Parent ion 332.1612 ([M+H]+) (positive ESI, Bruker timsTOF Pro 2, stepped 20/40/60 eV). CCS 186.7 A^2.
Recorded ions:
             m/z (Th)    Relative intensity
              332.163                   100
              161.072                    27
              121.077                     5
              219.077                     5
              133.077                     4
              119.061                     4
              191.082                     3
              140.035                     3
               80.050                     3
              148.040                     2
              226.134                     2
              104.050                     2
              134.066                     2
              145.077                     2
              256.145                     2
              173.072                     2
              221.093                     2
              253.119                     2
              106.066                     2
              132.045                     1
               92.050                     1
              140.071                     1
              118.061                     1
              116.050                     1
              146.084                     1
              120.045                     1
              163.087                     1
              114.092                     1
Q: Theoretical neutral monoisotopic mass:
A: 331.1532
Q: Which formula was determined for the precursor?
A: C17H22N3O4+
Q: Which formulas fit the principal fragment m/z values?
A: 219.077 C11H11N2O3+; 161.072 C9H9N2O+; 121.077 C7H9N2+
Q: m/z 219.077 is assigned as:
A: C11H11N2O3+
Q: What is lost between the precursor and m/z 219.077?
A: C6H11NO
Q: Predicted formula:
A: C17H21N3O4
Q: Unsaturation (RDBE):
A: 9
Q: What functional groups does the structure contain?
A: amide, lactam, pyridine, morpholine, pyrrolidine
Q: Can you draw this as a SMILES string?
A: CN1C(=O)COC(C(=O)N2CCC3(COC3)C2)C1c1cccnc1
